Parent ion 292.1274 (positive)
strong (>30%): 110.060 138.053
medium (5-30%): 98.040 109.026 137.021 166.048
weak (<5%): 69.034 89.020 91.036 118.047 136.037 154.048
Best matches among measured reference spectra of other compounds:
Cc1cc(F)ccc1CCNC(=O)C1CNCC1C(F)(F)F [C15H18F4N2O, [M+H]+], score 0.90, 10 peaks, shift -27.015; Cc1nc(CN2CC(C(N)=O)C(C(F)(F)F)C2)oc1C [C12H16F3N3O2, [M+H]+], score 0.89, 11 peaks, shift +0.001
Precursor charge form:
[M+H]+
Candidate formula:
C12H16F3N3O2
What's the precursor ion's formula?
C12H17F3N3O2+
What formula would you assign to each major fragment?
166.048 C6H7F3NO+; 138.053 C5H7F3N+; 137.021 C5H4F3O+; 110.060 C6H8NO+; 109.026 C4H4F3+; 98.040 C5H5FN+; 91.036 C4H5F2+
In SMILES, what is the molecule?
Cc1nc(CNC(=O)C2CNCC2C(F)(F)F)oc1C
Instrument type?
Bruker timsTOF Pro 2
Which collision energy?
40 eV
CCS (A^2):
161.9
